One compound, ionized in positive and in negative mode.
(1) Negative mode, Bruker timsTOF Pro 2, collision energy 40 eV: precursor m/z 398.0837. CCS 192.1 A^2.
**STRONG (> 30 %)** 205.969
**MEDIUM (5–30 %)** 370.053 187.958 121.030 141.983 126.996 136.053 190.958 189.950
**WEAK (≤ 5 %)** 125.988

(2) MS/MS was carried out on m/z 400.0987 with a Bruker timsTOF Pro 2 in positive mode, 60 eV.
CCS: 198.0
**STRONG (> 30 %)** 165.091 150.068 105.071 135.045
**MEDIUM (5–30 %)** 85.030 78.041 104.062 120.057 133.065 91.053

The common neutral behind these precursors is 399.0910 from 398.0837 as [M-H]-, 399.0914 from 400.0987 as [M+H]+.
Question: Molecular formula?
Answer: C18H22ClNO5S
Question: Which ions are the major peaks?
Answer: from the [M+H]+ precursor, 165.091 C10H13O2+, 135.045 C8H7O2+, 133.065 C9H9O+, 105.071 C8H9+, 104.062 C8H8+
Question: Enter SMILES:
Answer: c1cc(CCNS(=O)(=O)c2cc(Cl)ccc2OCC)cc(OC)c1OC
